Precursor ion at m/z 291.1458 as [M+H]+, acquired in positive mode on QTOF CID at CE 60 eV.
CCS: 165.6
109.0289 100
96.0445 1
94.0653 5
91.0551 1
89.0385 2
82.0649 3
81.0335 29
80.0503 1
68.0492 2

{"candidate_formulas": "C9H21F3N4OS (-1.0 ppm), C14H18N4O3 (+2.2 ppm), C8H19N8O2P (+5.7 ppm); 18 CHNOPSFCl formulas within 10 ppm", "formula": "C14H18N4O3", "fragments": "109.0289 C6H5O2+; 94.0653 C6H8N+; 81.0335 C5H5O+", "smiles": "C1(c2cn(C)nn2)CN(C(=O)c2coc(C)c2)CC1OC"}
